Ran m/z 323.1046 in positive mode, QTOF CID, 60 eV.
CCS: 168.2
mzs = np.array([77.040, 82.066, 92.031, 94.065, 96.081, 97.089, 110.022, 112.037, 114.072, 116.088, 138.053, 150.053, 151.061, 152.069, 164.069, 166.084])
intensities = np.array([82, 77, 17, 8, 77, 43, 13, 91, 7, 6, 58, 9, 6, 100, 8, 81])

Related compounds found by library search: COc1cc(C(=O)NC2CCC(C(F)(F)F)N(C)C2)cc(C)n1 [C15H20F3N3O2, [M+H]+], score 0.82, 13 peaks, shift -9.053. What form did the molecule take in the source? [M+H]+. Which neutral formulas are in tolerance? C11H11F5N6 (+2.4 ppm), C13H17F3N2O2S (+3.2 ppm), C11H14N8O2S (+4.0 ppm), C9H17F3N2O7 (-4.5 ppm), C8H15F5N6S (-8.0 ppm); 69 CHNOPSFCl formulas within 10 ppm. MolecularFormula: C13H17F3N2O2S. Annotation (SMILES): CN1CC(NS(=O)(=O)c2ccccc2)CCC1C(F)(F)F.
